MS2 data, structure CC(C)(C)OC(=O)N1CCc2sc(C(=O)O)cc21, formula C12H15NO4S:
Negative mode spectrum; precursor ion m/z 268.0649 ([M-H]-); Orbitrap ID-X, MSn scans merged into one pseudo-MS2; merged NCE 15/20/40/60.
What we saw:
150.002 ... 999, 224.074 ... 495, 124.022 ... 331, 41.998 ... 257, 123.015 ... 245, 122.007 ... 176, 83.991 ... 159, 57.034 ... 101
